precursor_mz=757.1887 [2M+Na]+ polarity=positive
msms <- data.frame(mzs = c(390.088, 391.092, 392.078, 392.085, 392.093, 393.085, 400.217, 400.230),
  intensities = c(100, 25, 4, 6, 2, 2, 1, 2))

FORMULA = C19H17N3O3S
INSTRUMENT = Bruker timsTOF Pro 2
COLLISION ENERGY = 40 eV
CCS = 268.8
